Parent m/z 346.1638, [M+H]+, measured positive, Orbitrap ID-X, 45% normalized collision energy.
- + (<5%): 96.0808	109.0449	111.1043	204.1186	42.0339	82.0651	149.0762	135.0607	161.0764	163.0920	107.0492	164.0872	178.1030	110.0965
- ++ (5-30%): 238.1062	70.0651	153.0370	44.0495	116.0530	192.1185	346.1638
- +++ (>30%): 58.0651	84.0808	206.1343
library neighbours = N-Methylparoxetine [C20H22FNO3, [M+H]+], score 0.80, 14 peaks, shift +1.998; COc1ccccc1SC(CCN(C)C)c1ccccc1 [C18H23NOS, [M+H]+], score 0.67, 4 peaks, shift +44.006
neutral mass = 345.1563
formula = C20H24FNOS
precursor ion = C20H25FNOS+
groups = methoxy; tertiary amine; thioether; benzene ring; piperidine; aryl fluoride
smiles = COc1ccc(SCC2CN(C)CCC2c2ccc(F)cc2)cc1
name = 4-({[4-(4-fluorophenyl)-1-methyl-3-piperidinyl]methyl}sulfanyl)phenyl methyl ether
